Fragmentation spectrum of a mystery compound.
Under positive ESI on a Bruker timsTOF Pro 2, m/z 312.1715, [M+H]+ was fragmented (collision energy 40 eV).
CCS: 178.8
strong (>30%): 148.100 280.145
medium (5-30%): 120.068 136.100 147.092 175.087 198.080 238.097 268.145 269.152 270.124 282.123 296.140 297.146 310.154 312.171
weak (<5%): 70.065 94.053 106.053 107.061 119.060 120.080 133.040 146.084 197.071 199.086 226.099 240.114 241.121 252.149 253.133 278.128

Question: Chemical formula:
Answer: C18H21N3O2
Question: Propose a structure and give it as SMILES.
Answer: COc1cccc(C)c1NC(=O)c1ccc(N2CCCC2)nc1
